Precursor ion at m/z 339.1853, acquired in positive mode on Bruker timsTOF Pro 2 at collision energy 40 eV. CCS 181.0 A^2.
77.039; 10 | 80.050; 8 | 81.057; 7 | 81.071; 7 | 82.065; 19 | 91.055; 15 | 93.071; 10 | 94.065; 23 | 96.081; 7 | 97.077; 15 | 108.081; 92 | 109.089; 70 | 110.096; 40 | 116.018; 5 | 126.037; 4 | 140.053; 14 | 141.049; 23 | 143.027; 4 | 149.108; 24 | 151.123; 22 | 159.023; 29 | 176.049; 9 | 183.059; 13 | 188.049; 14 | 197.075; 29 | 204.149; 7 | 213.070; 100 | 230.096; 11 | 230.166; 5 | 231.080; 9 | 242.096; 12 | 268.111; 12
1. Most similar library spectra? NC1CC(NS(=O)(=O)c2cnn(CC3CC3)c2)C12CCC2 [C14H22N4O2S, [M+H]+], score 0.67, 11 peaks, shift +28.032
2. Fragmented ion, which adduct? [M+H]+
3. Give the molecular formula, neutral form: C16H26N4O2S
4. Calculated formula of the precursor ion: C16H27N4O2S+
5. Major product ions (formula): 213.070 C9H13N2O2S+; 197.075 C9H13N2OS+; 149.108 C9H13N2+; 141.049 C6H9N2S+; 110.096 C7H12N+; 109.089 C7H11N+; 108.081 C7H10N+; 94.065 C6H8N+
6. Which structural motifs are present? primary amine, sulfonamide, pyrrolidine, imidazole
7. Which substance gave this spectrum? 1-(2-{[1-(cyclopropylmethyl)-2-ethyl-1H-imidazol-4-yl]sulfonyl}-2-azabicyclo[3.2.0]heptan-1-yl)methanamine
8. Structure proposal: CCc1nc(S(=O)(=O)N2CCC3CCC32CN)cn1CC1CC1
